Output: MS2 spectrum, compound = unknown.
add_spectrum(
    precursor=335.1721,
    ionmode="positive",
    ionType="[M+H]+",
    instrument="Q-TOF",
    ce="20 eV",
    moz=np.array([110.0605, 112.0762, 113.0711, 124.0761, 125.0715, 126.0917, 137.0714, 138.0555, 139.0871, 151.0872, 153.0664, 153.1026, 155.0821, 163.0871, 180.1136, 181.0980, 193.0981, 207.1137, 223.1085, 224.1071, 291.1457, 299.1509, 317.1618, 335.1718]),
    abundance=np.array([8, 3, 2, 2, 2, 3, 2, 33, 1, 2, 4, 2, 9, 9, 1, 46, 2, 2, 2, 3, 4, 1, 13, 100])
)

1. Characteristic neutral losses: H2O (water) to 317.1618
2. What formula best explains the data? C16H22N4O4
3. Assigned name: 2-ethyl-N-[(3S,4S)-4-[(1-ethyl-1H-pyrazol-4-yl)oxy]oxolan-3-yl]-4-methyl-1,3-oxazole-5-carboxamide
4. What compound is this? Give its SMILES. Cc1nc(CC)oc1C(=O)NC1COCC1Oc1cnn(CC)c1
